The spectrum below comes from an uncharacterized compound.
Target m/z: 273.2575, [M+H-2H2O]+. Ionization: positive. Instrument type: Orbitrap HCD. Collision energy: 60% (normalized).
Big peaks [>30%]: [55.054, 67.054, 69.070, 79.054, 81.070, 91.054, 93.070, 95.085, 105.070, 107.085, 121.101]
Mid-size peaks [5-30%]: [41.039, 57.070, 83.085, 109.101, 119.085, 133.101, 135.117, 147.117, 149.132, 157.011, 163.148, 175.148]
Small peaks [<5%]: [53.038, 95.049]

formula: C20H36O2
smiles: C=CC(C)(O)CCC1C(C)(O)CCC2C(C)(C)CCCC21C
name: Sclareol
reported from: Salvia sclarea, Cistus creticus, Jungermannia infusca, Vitex agnus-castus, among others
